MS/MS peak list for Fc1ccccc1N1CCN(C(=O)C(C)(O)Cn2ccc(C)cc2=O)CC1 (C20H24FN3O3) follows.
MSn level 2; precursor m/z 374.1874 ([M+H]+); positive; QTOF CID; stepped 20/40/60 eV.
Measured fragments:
ion 92.050: 33 C6H6N+
ion 110.060: 265 C6H8NO+
ion 123.068: 25 C7H9NO+
ion 166.087: 999
ion 194.082: 631 C10H12NO3+
